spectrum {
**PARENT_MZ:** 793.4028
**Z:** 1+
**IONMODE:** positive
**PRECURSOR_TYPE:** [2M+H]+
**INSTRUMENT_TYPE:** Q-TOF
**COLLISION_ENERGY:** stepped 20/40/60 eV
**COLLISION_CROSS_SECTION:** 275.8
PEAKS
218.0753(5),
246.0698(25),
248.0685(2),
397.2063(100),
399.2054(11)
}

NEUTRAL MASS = 396.1984
FORMULA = C22H28N4OS
SMILES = Cc1cc2c(N3CCCC3C(=O)N3CC4C5CCC(C5)C4(C)C3)ncnc2s1
